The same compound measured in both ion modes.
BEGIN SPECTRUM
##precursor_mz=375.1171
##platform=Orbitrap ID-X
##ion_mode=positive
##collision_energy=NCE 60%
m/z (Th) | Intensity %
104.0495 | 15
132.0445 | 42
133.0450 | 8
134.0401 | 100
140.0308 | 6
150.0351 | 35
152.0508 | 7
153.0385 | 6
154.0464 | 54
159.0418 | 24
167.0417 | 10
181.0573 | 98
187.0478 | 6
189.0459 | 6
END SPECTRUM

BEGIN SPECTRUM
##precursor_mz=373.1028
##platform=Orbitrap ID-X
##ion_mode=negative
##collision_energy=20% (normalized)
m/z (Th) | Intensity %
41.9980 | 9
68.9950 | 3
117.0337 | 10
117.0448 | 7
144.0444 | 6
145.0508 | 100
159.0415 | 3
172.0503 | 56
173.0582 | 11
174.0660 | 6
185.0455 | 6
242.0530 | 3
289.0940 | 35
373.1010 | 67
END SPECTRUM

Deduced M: 374.1098 from 375.1171 as [M+H]+, 374.1101 from 373.1028 as [M-H]-.
formula	C17H13F3N6O
fragments	from the [M-H]- precursor, 41.9980 CNO-
smiles	N(N=Cc1ccccc1C(F)(F)F)C(=O)Cn1nnc(-c2ccccc2)n1
name	2-(5-phenyl-2H-tetraazol-2-yl)-N'-[2-(trifluoromethyl)benzylidene]acetohydrazide
